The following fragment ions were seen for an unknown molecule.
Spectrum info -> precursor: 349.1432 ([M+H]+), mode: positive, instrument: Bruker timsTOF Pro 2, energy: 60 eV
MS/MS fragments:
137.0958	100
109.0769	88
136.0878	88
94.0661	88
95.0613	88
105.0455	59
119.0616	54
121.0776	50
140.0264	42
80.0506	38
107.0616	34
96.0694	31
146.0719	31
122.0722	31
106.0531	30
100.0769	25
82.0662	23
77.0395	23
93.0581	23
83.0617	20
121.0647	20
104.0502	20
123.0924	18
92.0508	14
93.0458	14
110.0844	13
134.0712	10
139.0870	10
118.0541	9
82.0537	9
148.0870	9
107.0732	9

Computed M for [M+H]+: 349.1432 - 1.0073 = 348.1359
formula_candidates=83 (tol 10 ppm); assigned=C17H21ClN4O2; error=+1.8 ppm; rdbe=9
Product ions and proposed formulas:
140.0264 C7H7ClN+, loss of C10H15N3O2
136.0878 C7H10N3+, loss of C10H12ClNO2
109.0769 C6H9N2+, loss of C11H13ClN2O2
105.0455 C6H5N2+, loss of C11H17ClN2O2
95.0613 C5H7N2+, loss of C12H15ClN2O2
94.0661 C6H8N+, loss of C11H14ClN3O2
80.0506 C5H6N+, loss of C12H16ClN3O2
Portions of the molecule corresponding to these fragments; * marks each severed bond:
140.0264 *Nc1cccc(C)c1Cl
109.0769 *C(*)(C)c1cnn(C)c1
105.0455 *C(*)(C)c1cnn(C)c1
In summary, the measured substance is Cc1cccc(NC(=O)N2CCOC(C)(c3cnn(C)c3)C2)c1Cl, of composition C17H21ClN4O2.
